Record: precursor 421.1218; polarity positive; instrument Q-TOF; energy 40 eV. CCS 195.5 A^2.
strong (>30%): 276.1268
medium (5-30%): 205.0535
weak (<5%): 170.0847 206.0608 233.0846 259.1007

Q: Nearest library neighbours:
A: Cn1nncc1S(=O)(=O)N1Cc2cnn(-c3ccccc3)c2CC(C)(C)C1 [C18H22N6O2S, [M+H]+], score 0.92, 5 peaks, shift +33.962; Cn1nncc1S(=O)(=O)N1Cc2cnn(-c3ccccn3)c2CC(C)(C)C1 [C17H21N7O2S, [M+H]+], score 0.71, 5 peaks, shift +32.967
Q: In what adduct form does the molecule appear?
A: [M+H]+
Q: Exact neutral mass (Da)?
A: 420.1135
Q: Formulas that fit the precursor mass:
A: C19H23ClF2O6 (-1.4 ppm), C18H23F3N2O2S2 (-1.9 ppm), C18H21ClN6O2S (+2.4 ppm), C25H22Cl2N2 (-3.5 ppm), C23H20F4OS (-6.1 ppm); 239 CHNOPSFCl formulas within 10 ppm
Q: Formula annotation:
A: C18H21ClN6O2S
Q: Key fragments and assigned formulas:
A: 276.1268 C15H19ClN3+; 233.0846 C13H14ClN2+; 170.0847 C11H10N2+
Q: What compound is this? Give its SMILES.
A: Cn1nncc1S(=O)(=O)N1Cc2cnn(-c3ccccc3Cl)c2CC(C)(C)C1
